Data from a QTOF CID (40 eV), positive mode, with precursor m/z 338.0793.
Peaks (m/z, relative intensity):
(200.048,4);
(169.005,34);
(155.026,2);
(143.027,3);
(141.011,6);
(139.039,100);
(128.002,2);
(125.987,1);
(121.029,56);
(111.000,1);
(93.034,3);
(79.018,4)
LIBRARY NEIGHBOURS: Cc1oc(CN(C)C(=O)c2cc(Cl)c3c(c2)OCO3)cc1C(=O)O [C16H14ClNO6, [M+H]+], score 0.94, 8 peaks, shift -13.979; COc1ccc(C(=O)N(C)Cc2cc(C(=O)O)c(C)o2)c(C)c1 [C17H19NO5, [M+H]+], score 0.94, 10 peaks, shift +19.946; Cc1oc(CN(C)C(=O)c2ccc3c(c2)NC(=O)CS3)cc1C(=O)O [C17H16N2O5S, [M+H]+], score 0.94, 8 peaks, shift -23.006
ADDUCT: [M+H]+
NEUTRAL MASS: 337.0717
FORMULA: C16H16ClNO5
FRAGMENTS: 200.048 C9H11ClNO2+; 169.005 C8H6ClO2+; 141.011 C7H6ClO+; 139.039 C7H7O3+; 121.029 C7H5O2+; 79.018 C5H3O+
GROUPS: carboxylic acid, amide, methoxy, benzene ring, furan, aryl chloride
SMILES: COc1cc(C(=O)N(C)Cc2cc(C(=O)O)c(C)o2)ccc1Cl
